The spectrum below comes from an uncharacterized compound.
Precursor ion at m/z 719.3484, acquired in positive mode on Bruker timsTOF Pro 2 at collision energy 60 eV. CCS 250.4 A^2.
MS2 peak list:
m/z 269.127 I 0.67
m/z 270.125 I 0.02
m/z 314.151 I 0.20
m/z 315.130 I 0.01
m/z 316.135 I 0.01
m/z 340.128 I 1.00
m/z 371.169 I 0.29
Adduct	[2M+Na]+
Formula	C17H24N4O4
Smiles	N(CC(=O)NC(=O)NC)c1cccc(C(=O)N2CCC(CO)CC2)c1
